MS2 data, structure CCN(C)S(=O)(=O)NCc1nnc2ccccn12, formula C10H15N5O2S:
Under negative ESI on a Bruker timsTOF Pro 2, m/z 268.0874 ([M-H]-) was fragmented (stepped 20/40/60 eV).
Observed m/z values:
#m/z | Abundance
63.962 | 3
91.030 | 10
118.041 | 100
210.021 | 2
268.088 | 93
Ion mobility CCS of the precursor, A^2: 159.9
